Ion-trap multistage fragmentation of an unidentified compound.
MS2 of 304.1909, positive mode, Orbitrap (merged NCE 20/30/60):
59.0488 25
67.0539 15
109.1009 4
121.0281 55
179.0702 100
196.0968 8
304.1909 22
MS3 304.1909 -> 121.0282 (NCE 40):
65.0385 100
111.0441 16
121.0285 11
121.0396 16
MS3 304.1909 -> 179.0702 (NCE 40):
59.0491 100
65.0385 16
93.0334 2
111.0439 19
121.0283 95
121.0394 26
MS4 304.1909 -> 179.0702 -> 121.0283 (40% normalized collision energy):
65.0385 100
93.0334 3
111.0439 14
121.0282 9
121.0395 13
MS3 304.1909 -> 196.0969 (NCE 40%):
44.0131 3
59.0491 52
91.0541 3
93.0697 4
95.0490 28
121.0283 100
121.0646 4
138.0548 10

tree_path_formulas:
C18H26NO3+ -(C11H21NO)-> C7H5O2+
C18H26NO3+ -(C8H15N)-> C10H11O3+ -(C3H6O)-> C7H5O2+
C18H26NO3+ -(C8H12)-> C10H14NO3+
Selected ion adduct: [M+H]+. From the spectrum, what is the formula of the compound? C18H25NO3. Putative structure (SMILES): COCCOc1ccc(C(=O)NCCC2=CCCCC2)cc1.
